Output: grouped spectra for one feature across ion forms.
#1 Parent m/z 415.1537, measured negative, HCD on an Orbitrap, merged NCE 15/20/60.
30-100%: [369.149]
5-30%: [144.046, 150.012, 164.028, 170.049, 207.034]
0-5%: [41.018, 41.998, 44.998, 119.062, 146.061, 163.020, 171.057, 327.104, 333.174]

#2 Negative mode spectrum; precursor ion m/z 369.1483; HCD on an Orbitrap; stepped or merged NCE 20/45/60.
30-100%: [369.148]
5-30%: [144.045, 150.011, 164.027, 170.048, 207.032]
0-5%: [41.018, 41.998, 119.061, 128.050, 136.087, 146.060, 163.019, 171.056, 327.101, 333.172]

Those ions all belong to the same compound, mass 370.1555 from 415.1537 as [M+HCOO]-, 370.1556 from 369.1483 as [M-H]-.
- State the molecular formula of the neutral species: C20H23ClN4O
- Exercise: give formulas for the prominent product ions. from the [M-H]- precursor, 327.101 C17H16ClN4O-; 207.032 C10H8ClN2O-; 164.027 C9H7ClN-; 150.011 C8H5ClN-; 119.061 C7H7N2-
- What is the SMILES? CC(C)n1cc2c(n1)C(NC(=O)Cc1c[nH]c3cccc(Cl)c13)CCC2
